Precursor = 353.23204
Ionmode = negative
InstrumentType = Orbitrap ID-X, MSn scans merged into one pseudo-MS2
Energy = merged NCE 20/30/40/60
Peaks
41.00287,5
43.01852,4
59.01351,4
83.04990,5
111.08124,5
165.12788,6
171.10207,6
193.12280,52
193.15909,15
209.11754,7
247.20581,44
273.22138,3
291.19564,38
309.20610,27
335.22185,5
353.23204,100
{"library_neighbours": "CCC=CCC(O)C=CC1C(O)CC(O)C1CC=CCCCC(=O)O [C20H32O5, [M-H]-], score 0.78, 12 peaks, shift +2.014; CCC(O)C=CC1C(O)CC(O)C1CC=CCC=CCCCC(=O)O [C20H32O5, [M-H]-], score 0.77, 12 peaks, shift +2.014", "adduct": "[M-H]-", "candidate_formulas": "C13H31FN6O4 (+0.7 ppm), C14H35N4O4P (-0.8 ppm), C14H27FN10 (-3.1 ppm), C18H33F3O3 (+3.2 ppm), C20H34O5 (-3.7 ppm); 12 CHNOPSFCl formulas within 5 ppm", "formula": "C20H34O5", "fragments": "309.20610 C18H29O4-; 291.19564 C18H27O3-; 247.20581 C17H27O-; 193.15909 C13H21O-; 193.12280 C12H17O2-", "class": "Eicosanoids", "smiles": "CCCCCC(O)C=CC1C(O)CC(O)C1CC=CCCCC(=O)O", "name": "(Z)-7-[(1R,3R,5S)-3,5-dihydroxy-2-[(E,3S)-3-hydroxyoct-1-enyl]cyclopentyl]hept-5-enoic acid", "reported_from": "Larix sibirica, Homo sapiens, Allium sativum, Allium cepa, among others"}
